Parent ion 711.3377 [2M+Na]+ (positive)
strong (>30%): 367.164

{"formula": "C19H24N2O4", "fragments": "367.164 C19H24N2NaO4+", "rdbe": "9", "instrument": "Bruker timsTOF Pro 2", "collision_energy": "40 eV", "ccs": "265.9"}
